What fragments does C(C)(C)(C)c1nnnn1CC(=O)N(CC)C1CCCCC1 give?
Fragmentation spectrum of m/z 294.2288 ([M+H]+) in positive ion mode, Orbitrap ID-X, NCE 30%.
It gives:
126.1276 [100]
168.1384 [71]
83.0854 [62]
44.0494 [29]
183.1494 [26]
55.0542 [17]
86.0599 [17]
88.0756 [15]
140.1434 [10]
294.2297 [7]
266.2234 [6]
101.0708 [5]
81.0697 [3]
72.0442 [3]
184.1448 [2]
128.0817 [2]
58.0650 [2]
